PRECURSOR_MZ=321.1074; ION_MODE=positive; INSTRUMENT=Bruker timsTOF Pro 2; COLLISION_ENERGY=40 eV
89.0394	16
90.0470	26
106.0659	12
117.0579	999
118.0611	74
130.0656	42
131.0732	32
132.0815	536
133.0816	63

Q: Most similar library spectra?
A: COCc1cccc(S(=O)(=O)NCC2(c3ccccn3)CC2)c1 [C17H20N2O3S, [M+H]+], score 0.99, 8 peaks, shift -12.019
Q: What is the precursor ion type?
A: [M+H]+
Q: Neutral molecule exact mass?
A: 320.0995
Q: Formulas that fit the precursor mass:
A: C12H20ClF3O4 (-0.3 ppm), C17H21O2PS (+0.4 ppm), C16H17FN2O2S (+2.0 ppm); 68 CHNOPSFCl formulas within 10 ppm
Q: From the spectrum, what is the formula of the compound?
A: C16H17FN2O2S
Q: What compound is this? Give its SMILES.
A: Cc1cc(F)cc(S(=O)(=O)NCC2(c3ccccn3)CC2)c1
Q: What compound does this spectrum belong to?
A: 3-fluoro-5-methyl-N-{[1-(pyridin-2-yl)cyclopropyl]methyl}benzene-1-sulfonamide
